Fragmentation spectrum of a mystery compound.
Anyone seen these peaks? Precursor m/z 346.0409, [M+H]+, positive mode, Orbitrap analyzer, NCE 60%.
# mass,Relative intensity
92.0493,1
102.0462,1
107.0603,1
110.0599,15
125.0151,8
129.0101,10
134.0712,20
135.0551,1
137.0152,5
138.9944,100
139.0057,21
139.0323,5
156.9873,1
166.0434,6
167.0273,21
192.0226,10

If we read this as [M+H]+, the neutral should be 346.0409 - 1.0073 = 345.0336 Da.
Accurate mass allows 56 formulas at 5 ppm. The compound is C16H12ClN3O2S (-0.7 ppm, 12 rings plus double bonds).
Assigned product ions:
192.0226 C8H6N3OS+, loss of C8H7ClO
166.0434 C7H8N3S+, loss of C9H5ClO2
138.9944 C7H4ClO+, loss of C9H9N3OS
134.0712 C7H8N3+, loss of C9H5ClO2S
125.0151 C7H6Cl+, loss of C9H7N3O2S; chlorobenzyl
Fragmentation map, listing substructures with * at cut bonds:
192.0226 *Sc1nc(=O)n2ccc(C)cc2n1
138.9944 *C(=O)c1ccc(Cl)cc1
The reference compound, c1cc(Cl)ccc1C(=O)CSc1nc(=O)n2ccc(C)cc2n1, has the formula C16H12ClN3O2S.
